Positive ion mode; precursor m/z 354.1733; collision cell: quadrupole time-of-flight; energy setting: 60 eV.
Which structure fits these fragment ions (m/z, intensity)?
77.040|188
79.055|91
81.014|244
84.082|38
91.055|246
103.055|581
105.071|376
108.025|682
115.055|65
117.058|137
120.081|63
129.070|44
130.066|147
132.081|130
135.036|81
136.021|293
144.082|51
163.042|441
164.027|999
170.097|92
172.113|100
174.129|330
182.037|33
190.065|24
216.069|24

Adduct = [M+H]+
Neutral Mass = 353.1652
Precursor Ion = C19H21FN5O+
Fragments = 164.027 C7H3FN3O+, 163.042 C7H4FN4+, 132.081 C9H10N+, 129.070 C10H9+, 120.081 C8H10N+, 84.082 C5H10N+
Formula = C19H20FN5O
Rdbe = 12
Groups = amide, tertiary amine, benzene ring, pyrrolidine, aryl fluoride
Smiles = O=C(NC(CN1CCCC1)c1ccccc1)c1cc(F)cc2[nH]nnc12
